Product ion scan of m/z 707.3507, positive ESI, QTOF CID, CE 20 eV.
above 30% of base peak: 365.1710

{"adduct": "[2M+Na]+", "formula": "C17H22N6O2"}
